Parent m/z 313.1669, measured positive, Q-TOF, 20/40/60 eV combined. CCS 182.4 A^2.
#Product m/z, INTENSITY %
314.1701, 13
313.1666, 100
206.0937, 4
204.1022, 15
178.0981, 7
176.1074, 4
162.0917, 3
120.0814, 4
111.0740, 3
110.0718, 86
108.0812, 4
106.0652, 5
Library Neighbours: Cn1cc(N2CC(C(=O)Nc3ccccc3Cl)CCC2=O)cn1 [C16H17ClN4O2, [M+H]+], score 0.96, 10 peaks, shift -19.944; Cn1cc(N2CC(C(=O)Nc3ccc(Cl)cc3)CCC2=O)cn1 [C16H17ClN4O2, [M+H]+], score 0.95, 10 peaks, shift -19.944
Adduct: [M+H]+
Formula: C17H20N4O2
Precursor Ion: C17H21N4O2+
Fragments: 204.1022 C12H14NO2+, 178.0981 C9H12N3O+, 110.0718 C5H8N3+
Groups: amide; lactam; benzene ring; pyrazole
Smiles: Cc1ccc(NC(=O)C2CCC(=O)N(c3cnn(C)c3)C2)cc1
